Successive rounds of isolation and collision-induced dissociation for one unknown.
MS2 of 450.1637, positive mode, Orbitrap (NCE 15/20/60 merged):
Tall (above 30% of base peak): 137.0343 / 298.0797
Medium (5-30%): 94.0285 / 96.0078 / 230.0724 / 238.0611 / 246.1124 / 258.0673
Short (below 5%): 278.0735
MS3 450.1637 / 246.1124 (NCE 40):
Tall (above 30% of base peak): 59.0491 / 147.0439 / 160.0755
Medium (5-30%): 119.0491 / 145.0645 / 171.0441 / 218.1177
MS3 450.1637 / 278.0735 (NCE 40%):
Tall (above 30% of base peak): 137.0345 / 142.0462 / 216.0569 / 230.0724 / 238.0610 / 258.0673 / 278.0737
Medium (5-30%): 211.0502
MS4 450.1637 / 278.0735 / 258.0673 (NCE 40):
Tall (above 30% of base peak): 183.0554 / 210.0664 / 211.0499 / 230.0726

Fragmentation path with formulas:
C22H23F3N3O4+, minus C8H7F3N2O gives C14H16NO3+
C22H23F3N3O4+, minus C9H13FO2 gives C13H10F2N3O2+, minus FH gives C13H9FN3O2+
adduct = [M+H]+
formula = C22H22F3N3O4
smiles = COCCOc1ccc(C2NC(=O)NC(C)=C2C(=O)Nc2ccccc2C(F)(F)F)cc1
